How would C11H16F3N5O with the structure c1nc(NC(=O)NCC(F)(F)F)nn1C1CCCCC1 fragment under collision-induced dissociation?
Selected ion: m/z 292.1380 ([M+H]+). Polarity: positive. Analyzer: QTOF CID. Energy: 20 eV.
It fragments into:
strong (>30%): 210.061 292.138
medium (5-30%): 111.030
CCS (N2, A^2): 168.2
